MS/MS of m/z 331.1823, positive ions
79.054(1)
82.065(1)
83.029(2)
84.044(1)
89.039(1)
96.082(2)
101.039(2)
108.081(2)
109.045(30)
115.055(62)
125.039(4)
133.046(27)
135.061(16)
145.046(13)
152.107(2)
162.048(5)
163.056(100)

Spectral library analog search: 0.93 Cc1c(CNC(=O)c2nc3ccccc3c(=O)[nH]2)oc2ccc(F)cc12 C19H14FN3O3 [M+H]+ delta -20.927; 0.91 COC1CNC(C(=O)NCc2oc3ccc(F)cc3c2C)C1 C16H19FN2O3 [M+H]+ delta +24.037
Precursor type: [M+H]+
Exact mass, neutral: 330.1744
Proposed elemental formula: C19H23FN2O2
Identify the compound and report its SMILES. Cc1c(CNC(=O)C2CC2C2CCNCC2)oc2ccc(F)cc12
Which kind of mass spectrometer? Bruker timsTOF Pro 2
Collision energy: 60 eV
Collision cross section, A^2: 181.7
